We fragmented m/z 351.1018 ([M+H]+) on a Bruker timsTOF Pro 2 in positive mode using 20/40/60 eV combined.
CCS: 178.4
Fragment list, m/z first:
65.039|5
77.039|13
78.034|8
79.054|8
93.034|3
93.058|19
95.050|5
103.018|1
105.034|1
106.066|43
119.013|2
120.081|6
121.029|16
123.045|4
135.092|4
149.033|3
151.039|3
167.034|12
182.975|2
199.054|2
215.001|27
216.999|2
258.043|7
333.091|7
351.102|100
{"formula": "C16H18N2O5S", "groups": "carboxylic acid, methoxy, sulfonamide, benzene ring, pyridine", "smiles": "N(C)(CCc1ccccn1)S(=O)(=O)c1cc(C(=O)O)ccc1OC"}
